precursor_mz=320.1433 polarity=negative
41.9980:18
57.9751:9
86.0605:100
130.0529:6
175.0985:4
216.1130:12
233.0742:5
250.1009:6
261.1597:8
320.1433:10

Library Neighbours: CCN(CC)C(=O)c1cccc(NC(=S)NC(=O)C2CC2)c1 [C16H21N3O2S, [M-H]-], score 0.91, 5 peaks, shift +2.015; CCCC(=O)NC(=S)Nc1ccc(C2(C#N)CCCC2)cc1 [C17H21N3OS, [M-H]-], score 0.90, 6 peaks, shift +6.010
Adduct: [M-H]-
Formula: C16H23N3O2S
Fragments: 250.1009 C12H16N3OS-, 233.0742 C12H13N2OS-, 130.0529 C8H6N2-, 86.0605 C4H8NO-, 57.9751 CNS-, 41.9980 CNO-
Diagnostic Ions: 41.9980 = cyanate
Smiles: CCCC(=O)NC(=S)Nc1ccc(CN2CCOCC2)cc1
Instrument: Orbitrap ID-X
Collision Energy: merged NCE 20/30/60
